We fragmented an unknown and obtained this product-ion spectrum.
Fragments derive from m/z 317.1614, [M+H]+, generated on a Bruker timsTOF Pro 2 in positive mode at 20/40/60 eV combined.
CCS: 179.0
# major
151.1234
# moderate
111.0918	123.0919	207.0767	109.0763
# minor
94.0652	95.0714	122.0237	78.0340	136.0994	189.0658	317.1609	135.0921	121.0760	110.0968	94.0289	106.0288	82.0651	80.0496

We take [M+H]+, so the intact neutral weighs 317.1614 - 1.0073 = 316.1541 Da.
Even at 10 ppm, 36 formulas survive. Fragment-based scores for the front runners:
C9H20N10OS -0.3 ppm, 95%
C16H20N4O3 +1.8 ppm, 98%
C11H21ClN8O +4.6 ppm, 95%
C10H21N8O2P +5.1 ppm, 96%
Going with C16H20N4O3 here - most fragments fit it, +1.8 ppm off, RDBE 9.
Peak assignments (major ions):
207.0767 C10H11N2O3+, loss of C6H10N2
151.1234 C9H15N2+, loss of C7H6N2O3
123.0919 C7H11N2+, loss of C9H10N2O3
122.0237 C6H4NO2+, loss of C10H17N3O
111.0918 C6H11N2+, loss of C10H10N2O3
109.0763 C6H9N2+, loss of C10H12N2O3
94.0652 C6H8N+, loss of C10H13N3O3
Explained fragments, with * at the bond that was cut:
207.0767 *C(CC)NC(=O)c1cccc(C(=O)O)n1
151.1234 *C(CC)c1c(C)nn(C)c1C
123.0919 *C(*)c1c(C)nn(C)c1C
122.0237 *c1cccc(C(=O)O)n1
Annotated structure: 6-{[1-(1,3,5-trimethyl-1H-pyrazol-4-yl)propyl]carbamoyl}pyridine-2-carboxylic acid (C16H20N4O3), CCC(NC(=O)c1cccc(C(=O)O)n1)c1c(C)nn(C)c1C
